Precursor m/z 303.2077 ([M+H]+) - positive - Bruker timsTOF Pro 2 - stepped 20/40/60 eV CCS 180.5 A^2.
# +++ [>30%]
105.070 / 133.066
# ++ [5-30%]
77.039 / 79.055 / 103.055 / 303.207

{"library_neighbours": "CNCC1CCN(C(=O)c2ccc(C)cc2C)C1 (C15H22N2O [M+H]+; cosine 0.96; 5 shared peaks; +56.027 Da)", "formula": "C18H26N2O2", "diagnostic_ions": "77.039 = phenyl", "groups": "amide; tertiary amine; benzene ring; piperazine", "name": "1-(2,4-dimethylbenzoyl)-4-(oxan-4-yl)piperazine", "smiles": "Cc1ccc(C(=O)N2CCN(C3CCOCC3)CC2)c(C)c1"}
